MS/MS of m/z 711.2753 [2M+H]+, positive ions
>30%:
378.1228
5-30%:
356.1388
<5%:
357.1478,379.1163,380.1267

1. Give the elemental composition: C19H18FN3O3
2. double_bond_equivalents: 12
3. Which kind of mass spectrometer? Bruker timsTOF Pro 2
4. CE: 40 eV
5. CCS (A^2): 261.8
